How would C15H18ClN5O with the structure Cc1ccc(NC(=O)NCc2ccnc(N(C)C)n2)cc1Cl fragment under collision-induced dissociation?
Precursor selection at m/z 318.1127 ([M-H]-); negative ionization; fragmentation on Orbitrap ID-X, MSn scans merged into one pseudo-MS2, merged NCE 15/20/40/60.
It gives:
Ion m/z	INTENSITY	ion
41.014	2	CHN2-
67.030	3
92.025	10
94.041	4
122.073	4	C6H8N3-
137.083	50	C6H9N4-
140.027	100	C7H7ClN-
145.030	2
177.078	38	C8H9N4O-
275.107	3
318.112	23	C15H17ClN5O-
